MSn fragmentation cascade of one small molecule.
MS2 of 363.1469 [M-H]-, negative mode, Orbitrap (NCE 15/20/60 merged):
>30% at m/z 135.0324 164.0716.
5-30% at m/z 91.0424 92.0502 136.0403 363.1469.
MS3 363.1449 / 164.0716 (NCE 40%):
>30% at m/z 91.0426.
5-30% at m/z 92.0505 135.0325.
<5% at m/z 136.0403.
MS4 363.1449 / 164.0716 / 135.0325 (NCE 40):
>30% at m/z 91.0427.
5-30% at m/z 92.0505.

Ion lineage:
C20H19N4O3-, minus C11H9N3O gives C9H10NO2-, minus C2H5 gives C7H5NO2-
FORMULA: C20H20N4O3
NAME: Ethyl 4-((4-pyrazol-1-ylphenyl)methylcarbamoylamino)benzoate
SMILES: C(=O)(NCc1ccc(-n2cccn2)cc1)Nc1ccc(C(=O)OCC)cc1
